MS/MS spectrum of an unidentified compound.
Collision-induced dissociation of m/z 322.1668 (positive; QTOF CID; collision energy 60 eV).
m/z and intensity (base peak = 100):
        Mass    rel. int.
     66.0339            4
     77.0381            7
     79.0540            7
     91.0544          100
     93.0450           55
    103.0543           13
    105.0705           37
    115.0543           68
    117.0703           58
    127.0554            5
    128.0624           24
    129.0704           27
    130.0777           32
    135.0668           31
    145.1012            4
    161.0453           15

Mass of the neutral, [M+H]+ basis: 322.1668 - 1.0073 = 321.1595 Da
10 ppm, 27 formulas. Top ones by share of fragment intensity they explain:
C18H19N5O +1.8 ppm, 100%
C15H20FN5O2 -1.8 ppm, 100%
C16H24N3O2P -3.4 ppm, 97%
C17H24ClN3O -3.9 ppm, 97%
C15H23N5OS -8.7 ppm, 100%
Equal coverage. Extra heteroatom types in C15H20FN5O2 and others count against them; C18H19N5O stands (+1.8 ppm, RDBE 12).
Explaining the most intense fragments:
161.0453 C7H5N4O+, loss of C11H15N
135.0668 C6H7N4+, loss of C12H13NO
130.0777 C10H10+, loss of C8H10N5O
129.0704 C10H9+, loss of C8H11N5O
128.0624 C10H8+, loss of C8H12N5O
117.0703 C9H9+, loss of C9H11N5O
115.0543 C9H7+, loss of C9H13N5O
105.0705 C8H9+, loss of C10H11N5O
91.0544 C7H7+, loss of C11H13N5O; benzyl/tropylium
Here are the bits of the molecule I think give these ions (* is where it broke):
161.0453 *C(=O)Nc1nnc2ccccn12
135.0668 *Nc1nnc2ccccn12
130.0777 *C1CC1C(*)c1ccccc1
129.0704 *C1CC1C(*)c1ccccc1
Top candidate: 1-[(2-methylcyclopropyl)(phenyl)methyl]-3-{[1,2,4]triazolo[4,3-a]pyridin-3-yl}urea, C18H19N5O, SMILES CC1CC1C(NC(=O)Nc1nnc2ccccn12)c1ccccc1
